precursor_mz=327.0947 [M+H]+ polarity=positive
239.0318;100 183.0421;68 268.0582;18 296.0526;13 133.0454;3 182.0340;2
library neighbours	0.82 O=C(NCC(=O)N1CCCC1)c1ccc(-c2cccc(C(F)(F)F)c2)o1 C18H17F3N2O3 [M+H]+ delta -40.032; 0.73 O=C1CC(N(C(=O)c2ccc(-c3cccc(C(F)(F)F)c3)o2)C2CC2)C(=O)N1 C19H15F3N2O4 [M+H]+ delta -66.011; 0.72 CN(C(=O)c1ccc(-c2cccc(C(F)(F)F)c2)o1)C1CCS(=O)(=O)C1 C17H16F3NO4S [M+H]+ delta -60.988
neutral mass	326.0878
formula	C15H13F3N2O3
precursor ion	C15H14F3N2O3+
fragments	268.0582 C13H9F3NO2+; 239.0318 C12H6F3O2+; 183.0421 C10H6F3+
smiles	CNC(=O)CNC(=O)c1ccc(-c2cccc(C(F)(F)F)c2)o1
instrument	Bruker timsTOF Pro 2
collision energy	20/40/60 eV combined
ccs	176.5
